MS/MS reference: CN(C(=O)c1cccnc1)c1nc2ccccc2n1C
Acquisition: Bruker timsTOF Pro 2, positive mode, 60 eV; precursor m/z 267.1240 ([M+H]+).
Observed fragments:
78.0342, Intensität 100 [C5H4N+] / 92.0498, Intensität 6 / 106.0291, Intensität 10 [C6H4NO+] / 119.0609, Intensität 34 [C7H7N2+] / 131.0608, Intensität 7 [C8H7N2+] / 132.0686, Intensität 3 [C8H8N2+] / 133.0761, Intensität 2 [C8H9N2+] / 146.0723, Intensität 2 [C8H8N3+] / 160.0875, Intensität 4 [C9H10N3+]
Collision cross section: 160.6
